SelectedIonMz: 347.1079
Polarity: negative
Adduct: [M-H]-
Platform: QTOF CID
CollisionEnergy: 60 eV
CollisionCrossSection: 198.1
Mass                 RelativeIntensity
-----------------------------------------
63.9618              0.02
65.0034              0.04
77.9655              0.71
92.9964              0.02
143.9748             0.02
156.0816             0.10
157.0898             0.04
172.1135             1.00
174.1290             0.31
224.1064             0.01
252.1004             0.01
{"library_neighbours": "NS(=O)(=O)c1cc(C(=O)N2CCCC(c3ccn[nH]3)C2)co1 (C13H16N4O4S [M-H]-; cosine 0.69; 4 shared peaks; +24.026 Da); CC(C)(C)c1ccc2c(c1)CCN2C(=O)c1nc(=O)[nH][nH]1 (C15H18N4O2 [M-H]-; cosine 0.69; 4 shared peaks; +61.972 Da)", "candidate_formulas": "C11H19F3N2O7 (+2.1 ppm), C17H20N2O4S (+2.3 ppm), C17H21ClN4S (-6.8 ppm), C14H21F5O2S (-8.8 ppm); 93 CHNOPSFCl formulas within 10 ppm", "formula": "C17H20N2O4S", "fragments": "174.1290 C12H16N-; 172.1135 C12H14N-; 157.0898 C11H11N-; 156.0816 C11H10N-; 77.9655 NO2S-", "smiles": "C(C)(C)(C)c1ccc2c(c1)CCN2C(=O)c1coc(S(N)(=O)=O)c1"}
